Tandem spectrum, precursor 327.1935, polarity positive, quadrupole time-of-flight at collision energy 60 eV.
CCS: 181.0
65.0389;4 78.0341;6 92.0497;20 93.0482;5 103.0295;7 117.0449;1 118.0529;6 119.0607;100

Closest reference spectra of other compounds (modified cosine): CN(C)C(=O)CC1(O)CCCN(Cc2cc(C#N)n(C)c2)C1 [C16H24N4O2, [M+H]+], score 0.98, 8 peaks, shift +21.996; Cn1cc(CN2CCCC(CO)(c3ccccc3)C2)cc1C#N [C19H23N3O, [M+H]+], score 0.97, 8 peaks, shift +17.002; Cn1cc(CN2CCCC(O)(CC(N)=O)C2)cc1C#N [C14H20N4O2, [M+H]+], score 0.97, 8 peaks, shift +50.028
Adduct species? [M+H]+
MONOISOTOPIC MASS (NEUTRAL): 326.1855
Elemental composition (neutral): C17H22N6O
Which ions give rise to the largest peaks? 119.0607 C7H7N2+; 103.0295 C6H3N2+; 92.0497 C6H6N+
Functional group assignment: secondary amine, nitrile
SMILES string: Cn1cc(CNCC2CCC(c3nc(C4CC4)n[nH]3)O2)cc1C#N
